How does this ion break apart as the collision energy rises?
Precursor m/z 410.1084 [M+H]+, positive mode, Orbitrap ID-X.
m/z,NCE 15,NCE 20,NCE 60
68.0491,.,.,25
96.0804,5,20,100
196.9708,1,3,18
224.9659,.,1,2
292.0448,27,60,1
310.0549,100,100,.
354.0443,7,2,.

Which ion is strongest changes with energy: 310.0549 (C13H17BrN3O+) at the low end, 96.0804 (C6H10N+) at the high end.
- Major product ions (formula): 310.0549 C13H17BrN3O+, 292.0448 C13H15BrN3+, 196.9708 C7H6BrN2+, 96.0804 C6H10N+, 68.0491 C4H6N+
- Assigned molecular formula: C18H24BrN3O3
- Structure, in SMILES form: CC(C)(C)OC(=O)N1C2CCC(C2)C1C(=O)Nc1ccc(Br)cc1N
